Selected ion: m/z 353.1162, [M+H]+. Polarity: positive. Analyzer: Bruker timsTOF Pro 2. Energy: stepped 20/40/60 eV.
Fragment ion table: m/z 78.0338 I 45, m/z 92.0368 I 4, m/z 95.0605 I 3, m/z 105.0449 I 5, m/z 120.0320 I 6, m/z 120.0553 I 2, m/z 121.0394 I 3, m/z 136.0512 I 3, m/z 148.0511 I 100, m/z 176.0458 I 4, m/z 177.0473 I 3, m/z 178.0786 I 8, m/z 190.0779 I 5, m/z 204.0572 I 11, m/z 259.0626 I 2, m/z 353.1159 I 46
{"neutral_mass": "352.1084", "formula": "C17H13FN6O2", "rdbe": "14", "smiles": "O=C(Cn1nc2ccccn2c1=O)Nc1ccc(-n2cccn2)c(F)c1"}
